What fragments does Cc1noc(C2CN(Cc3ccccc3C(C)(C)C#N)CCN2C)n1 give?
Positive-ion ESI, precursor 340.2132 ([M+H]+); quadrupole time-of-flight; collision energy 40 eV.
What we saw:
{"masses": [83.061, 97.076, 98.084, 131.086, 143.073, 158.097, 213.139, 256.182], "heights": [4, 5, 100, 6, 6, 43, 3, 10], "label": ["C4H7N2+", "C5H9N2+", "C5H10N2+", "C10H11+", "C10H9N+", "C11H12N+", "C14H17N2+", "C16H22N3+"]}
